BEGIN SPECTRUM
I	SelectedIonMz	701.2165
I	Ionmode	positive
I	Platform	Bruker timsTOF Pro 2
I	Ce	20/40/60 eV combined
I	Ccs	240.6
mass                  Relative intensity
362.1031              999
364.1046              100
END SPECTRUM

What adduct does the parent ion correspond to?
[2M+Na]+
Neutral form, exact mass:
339.1140
What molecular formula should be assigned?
C16H21NO5S
